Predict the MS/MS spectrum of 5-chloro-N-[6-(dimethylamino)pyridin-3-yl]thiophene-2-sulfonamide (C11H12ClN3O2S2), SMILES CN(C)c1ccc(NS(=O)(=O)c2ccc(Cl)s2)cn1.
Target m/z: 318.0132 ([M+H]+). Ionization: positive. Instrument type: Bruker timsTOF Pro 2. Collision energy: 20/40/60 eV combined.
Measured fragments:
> 67.0417 [22]
> 68.0494 [74]
> 81.0449 [48]
> 95.0606 [403]
> 109.0759 [22]
> 110.0841 [655]
> 122.0716 [960]
> 136.0872 [101]
> 137.0953 [1000]
> 318.0136 [905]
Ion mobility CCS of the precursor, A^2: 169.8
